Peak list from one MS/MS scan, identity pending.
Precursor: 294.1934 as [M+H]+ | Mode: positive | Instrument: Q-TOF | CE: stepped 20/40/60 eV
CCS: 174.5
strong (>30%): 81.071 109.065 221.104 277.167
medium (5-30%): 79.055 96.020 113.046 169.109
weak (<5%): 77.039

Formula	C14H23N5O2
Name	1-tert-butyl-N-(2-carbamoylcyclohexyl)-1H-1,2,4-triazole-3-carboxamide
Smiles	CC(C)(C)n1cnc(C(=O)NC2CCCCC2C(N)=O)n1
